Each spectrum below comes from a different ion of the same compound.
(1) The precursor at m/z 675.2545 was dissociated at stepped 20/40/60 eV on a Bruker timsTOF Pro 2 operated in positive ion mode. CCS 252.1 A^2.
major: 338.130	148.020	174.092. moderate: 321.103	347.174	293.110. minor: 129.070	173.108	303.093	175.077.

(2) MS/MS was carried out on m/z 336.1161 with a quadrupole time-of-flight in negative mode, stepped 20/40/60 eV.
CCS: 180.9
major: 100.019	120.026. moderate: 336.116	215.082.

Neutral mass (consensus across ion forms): 337.1236 from 675.2545 as [2M+H]+; 337.1234 from 336.1161 as [M-H]-
1. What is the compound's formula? C19H16FN3O2
2. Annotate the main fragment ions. from the [M-H]- precursor, 215.082 C12H11N2O2-, 120.026 C7H3FN-, 100.019 C7H2N-
3. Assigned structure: N#Cc1ccc(F)c(C(=O)NC2CCC(=O)NC2c2ccccc2)c1
